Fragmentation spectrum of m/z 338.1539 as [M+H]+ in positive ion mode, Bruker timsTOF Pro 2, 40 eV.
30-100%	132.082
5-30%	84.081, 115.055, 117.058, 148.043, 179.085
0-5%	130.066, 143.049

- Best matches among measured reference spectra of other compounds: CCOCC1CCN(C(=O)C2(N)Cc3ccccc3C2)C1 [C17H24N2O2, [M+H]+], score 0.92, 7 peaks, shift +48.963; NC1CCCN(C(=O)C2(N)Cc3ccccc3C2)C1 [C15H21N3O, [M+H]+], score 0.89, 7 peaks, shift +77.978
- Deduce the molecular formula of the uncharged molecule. C16H23N3O3S
- Which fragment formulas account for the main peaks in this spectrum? 132.082 C9H10N+; 117.058 C8H7N+; 84.081 C5H10N+
- From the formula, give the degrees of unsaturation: 7
- Structure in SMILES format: CNS(=O)(=O)C1CCCN(C(=O)C2(N)Cc3ccccc3C2)C1
